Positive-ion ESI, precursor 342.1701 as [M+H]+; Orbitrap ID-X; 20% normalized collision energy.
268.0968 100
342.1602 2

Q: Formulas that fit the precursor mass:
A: C20H23NO4 (+0.3 ppm), C13H20F5N5 (-3.1 ppm), C15H32ClNOS2 (+4.2 ppm); 20 CHNOPSFCl formulas within 5 ppm
Q: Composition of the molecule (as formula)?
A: C20H23NO4
Q: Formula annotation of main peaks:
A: 268.0968 C16H14NO3+
Q: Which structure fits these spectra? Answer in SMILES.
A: CC(C)COC(=O)c1ccccc1N1C(=O)C2C3CCC(C3)C2C1=O
